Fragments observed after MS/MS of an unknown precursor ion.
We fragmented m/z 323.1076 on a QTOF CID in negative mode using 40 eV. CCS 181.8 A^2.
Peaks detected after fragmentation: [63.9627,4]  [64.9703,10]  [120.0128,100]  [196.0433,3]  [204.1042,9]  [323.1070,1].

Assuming [M-H]-, what neutral mass results? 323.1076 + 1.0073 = 324.1149 Da.
Of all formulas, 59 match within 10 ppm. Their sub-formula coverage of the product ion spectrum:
C15H20N2O4S +1.5 ppm, 100%
C12H21FN2O5S -2.0 ppm, 100%
C10H21ClN6O2S +4.2 ppm, 100%
Rather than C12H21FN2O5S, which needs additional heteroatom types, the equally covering C15H20N2O4S is selected (+1.5 ppm, RDBE 7).
Product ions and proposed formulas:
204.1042 C12H14NO2-, loss of C3H5NO2S
120.0128 C3H6NO2S-, loss of C12H13NO2
64.9703 HO2S-, loss of C15H18N2O2
63.9627 O2S-, loss of C15H19N2O2
Cleaved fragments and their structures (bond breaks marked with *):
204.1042 *c1cccc(C(=O)NC2CCCOC2)c1
120.0128 *S(=O)(=O)NCC=C
Confirmed: C=CCNS(=O)(=O)c1cccc(C(=O)NC2CCCOC2)c1 (C15H20N2O4S).
Stereoisomers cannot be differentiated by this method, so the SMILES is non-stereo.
